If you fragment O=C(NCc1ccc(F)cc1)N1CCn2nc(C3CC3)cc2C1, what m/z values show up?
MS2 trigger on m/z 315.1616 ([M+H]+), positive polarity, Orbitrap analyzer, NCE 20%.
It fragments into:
315.1614 (100, C17H20FN4O+), 164.1182 (45, C9H14N3+), 109.0759 (4, C6H9N2+), 97.0759 (3, C5H9N2+)
